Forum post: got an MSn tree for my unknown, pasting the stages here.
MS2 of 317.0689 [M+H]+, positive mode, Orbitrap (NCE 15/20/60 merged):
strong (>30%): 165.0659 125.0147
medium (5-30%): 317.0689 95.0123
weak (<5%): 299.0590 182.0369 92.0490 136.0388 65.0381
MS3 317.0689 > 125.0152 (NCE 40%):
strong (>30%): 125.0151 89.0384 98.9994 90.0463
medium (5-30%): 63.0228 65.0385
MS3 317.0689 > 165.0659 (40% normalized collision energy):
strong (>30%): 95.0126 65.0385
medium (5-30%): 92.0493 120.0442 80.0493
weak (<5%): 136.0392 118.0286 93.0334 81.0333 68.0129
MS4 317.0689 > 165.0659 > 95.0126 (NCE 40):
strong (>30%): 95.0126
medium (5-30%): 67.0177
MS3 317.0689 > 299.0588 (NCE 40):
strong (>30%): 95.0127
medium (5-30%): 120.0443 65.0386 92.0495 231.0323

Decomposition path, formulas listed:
C16H14ClN2O3+ -(C9H8N2O3)-> C7H6Cl+
C16H14ClN2O3+ -(C8H5ClO)-> C8H9N2O2+
C16H14ClN2O3+ -(H2O)-> C16H12ClN2O2+
1. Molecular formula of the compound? C16H13ClN2O3
2. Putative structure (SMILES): O=C(Cc1ccccc1Cl)NCc1cc(-c2ccco2)on1
